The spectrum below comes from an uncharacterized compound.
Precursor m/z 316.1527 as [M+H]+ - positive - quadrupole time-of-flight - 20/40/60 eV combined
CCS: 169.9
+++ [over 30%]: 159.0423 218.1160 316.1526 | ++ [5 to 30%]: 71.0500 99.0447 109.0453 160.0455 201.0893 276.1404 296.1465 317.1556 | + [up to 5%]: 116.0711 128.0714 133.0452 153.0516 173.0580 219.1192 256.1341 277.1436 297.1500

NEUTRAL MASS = 315.1446
PRECURSOR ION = C16H21F3NO2+
FRAGMENTS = 296.1465 C16H20F2NO2+; 276.1404 C16H19FNO2+; 256.1341 C16H18NO2+; 218.1160 C11H15F3N+; 201.0893 C11H12F3+; 109.0453 C7H6F+; 99.0447 C5H7O2+; 71.0500 C4H7O+
NEUTRAL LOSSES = FH (hydrogen fluoride) to 296.1465
FORMULA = C16H20F3NO2
RDBE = 6
GROUPS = amide, benzene ring, trifluoromethyl
SMILES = CC(C)(CNC(=O)C1CCOC1)c1ccc(C(F)(F)F)cc1
